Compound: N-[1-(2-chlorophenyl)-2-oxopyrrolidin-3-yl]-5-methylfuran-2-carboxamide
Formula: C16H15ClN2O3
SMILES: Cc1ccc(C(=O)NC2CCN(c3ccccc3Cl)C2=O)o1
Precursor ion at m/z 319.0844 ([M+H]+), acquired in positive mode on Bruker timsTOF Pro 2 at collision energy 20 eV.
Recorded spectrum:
109.029: 38% C6H5O2+, 140.027: 16% C7H7ClN+, 152.071: 5% C8H10NO2+, 166.042: 6% C9H9ClN+, 194.037: 77% C10H9ClNO+, 209.048: 5% C10H10ClN2O+, 237.044: 77% C11H10ClN2O2+, 273.079: 9% C15H14ClN2O+, 301.074: 100% C16H14ClN2O2+, 319.084: 79% C16H16ClN2O3+
